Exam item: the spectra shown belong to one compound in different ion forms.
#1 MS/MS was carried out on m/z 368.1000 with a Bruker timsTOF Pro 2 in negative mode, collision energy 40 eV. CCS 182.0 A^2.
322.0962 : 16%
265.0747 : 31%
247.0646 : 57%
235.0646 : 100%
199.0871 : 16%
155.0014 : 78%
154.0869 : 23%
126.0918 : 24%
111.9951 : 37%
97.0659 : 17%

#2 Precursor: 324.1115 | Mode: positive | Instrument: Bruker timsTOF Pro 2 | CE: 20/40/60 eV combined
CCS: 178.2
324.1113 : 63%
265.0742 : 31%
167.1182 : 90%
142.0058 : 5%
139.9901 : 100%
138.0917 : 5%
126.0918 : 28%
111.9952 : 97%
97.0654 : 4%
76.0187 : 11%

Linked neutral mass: 323.1018 from 368.1000 as [M+HCOO]-; 323.1042 from 324.1115 as [M+H]+
1. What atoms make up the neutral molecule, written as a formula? C15H18ClN3O3
2. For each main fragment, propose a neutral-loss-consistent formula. from the [M+H]+ precursor, 265.0742 C13H14ClN2O2+; 167.1182 C9H15N2O+; 139.9901 C6H3ClNO+; 126.0918 C7H12NO+; 111.9952 C5H3ClN+
3. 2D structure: CNC(=O)C12CCOCC1CN(C(=O)c1cncc(Cl)c1)C2
4. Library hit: (3aR,7aR)-2-(5-chloropyridine-3-carbonyl)-N-methyl-octahydropyrano[3,4-c]pyrrole-7a-carboxamide
